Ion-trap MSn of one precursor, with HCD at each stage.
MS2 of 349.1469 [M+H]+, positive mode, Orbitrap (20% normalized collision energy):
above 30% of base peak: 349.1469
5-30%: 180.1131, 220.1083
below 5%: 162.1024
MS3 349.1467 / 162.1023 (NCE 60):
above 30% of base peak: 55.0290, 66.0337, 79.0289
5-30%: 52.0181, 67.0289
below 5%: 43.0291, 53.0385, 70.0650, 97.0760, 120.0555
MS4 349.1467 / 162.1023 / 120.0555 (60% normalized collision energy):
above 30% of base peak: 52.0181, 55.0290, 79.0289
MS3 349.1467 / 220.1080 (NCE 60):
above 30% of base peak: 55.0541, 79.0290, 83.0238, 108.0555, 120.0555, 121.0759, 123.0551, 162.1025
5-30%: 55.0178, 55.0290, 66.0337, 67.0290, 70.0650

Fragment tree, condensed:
C17H19F2N4O2+, minus C8H7F2NO2 gives C9H12N3+, minus C3H6 gives C6H6N3+
C17H19F2N4O2+, minus C6H5F2N gives C11H14N3O2+
Provide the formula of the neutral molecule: C17H18F2N4O2
Structure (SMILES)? C1CCN(c2nc(C)cc(OCC(=O)Nc3ccc(F)cc3F)n2)C1
